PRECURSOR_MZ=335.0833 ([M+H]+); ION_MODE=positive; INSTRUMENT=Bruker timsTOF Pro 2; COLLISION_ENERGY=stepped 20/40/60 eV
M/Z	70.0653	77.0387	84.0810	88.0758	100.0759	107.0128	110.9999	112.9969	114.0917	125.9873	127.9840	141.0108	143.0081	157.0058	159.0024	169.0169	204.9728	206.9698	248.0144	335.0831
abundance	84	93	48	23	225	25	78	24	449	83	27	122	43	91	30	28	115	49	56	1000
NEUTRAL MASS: 334.0754
FORMULA: C13H19ClN2O4S
PRECURSOR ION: C13H20ClN2O4S+
SMILES: COc1cc(S(=O)(=O)NCCN2CCOCC2)ccc1Cl
NAME: 4-chloro-3-methoxy-N-[2-(morpholin-4-yl)ethyl]benzene-1-sulfonamide
